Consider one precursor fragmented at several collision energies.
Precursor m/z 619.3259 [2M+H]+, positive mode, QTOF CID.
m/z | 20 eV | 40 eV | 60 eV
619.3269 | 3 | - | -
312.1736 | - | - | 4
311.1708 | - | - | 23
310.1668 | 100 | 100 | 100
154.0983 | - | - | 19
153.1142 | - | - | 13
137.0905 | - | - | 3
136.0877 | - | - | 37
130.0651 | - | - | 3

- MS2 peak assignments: 310.1668 C17H20N5O+; 153.1142 C7H13N4+; 136.0877 C7H10N3+
- Which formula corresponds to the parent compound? C17H19N5O
- Predicted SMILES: Cc1nnc2n1CC(NC(=O)CCc1ccc(C#N)cc1)CC2
